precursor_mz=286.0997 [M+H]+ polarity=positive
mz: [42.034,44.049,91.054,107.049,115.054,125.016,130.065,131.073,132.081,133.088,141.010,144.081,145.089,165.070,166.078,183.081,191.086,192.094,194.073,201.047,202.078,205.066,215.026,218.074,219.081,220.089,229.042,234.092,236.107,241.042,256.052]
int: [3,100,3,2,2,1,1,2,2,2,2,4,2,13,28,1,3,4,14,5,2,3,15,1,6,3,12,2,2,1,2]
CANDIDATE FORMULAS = C10H15F4N3S (+0.5 ppm), C17H16ClNO (+1.3 ppm), C9H20ClN3O3S (+3.6 ppm), C8H20N3O4PS (+4.2 ppm); 15 CHNOPSFCl formulas within 5 ppm
FORMULA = C17H16ClNO
FRAGMENTS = 215.026 C13H8ClO+; 194.073 C11H13ClN+; 166.078 C13H10+; 165.070 C13H9+; 44.049 C2H6N+
DIAGNOSTIC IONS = 91.054 = benzyl/tropylium
RDBE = 10
SMILES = CN1CC2c3ccccc3Oc3ccc(Cl)cc3C2C1
NAME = Asenapine
INSTRUMENT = Orbitrap ID-X
COLLISION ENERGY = 60% (normalized)
